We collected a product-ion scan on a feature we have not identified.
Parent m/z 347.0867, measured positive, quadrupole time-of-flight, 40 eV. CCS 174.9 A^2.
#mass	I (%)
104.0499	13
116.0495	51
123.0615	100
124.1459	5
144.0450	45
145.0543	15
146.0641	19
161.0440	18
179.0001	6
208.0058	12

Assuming [M+H-CH3OH]+, what neutral mass results? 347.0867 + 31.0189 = 378.1056 Da.
153 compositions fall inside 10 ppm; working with C18H19FN2O4S (+1.8 ppm; RDBE 10).
Interpreting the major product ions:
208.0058 C9H6NO3S+, loss of C8H10FN
123.0615 C8H8F+, loss of C9H8N2O3S
116.0495 C8H6N+, loss of C9H10FNO3S
104.0499 C7H6N+, loss of C10H10FNO3S
Observed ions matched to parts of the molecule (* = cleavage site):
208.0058 *S(=O)(=O)c1ccc2c(c1)C(=O)NCC2
123.0615 *Cc1ccc(F)c(C*)c1
Everything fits COCc1cc(CNS(=O)(=O)c2ccc3c(c2)C(=O)NCC3)ccc1F, a C18H19FN2O4S molecule.
